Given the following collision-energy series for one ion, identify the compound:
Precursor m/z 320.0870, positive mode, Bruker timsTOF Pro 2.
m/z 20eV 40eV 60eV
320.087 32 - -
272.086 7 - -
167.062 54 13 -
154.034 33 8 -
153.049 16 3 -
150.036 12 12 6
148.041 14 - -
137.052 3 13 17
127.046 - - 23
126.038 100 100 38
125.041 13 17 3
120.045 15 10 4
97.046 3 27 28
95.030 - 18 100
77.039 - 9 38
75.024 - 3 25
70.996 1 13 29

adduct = [M+H]+
formula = C15H14FN3O2S
smiles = CCc1nc(Cc2nc(COc3ccccc3F)no2)cs1
name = 5-[(2-ethyl-1,3-thiazol-4-yl)methyl]-3-[(2-fluorophenoxy)methyl]-1,2,4-oxadiazole
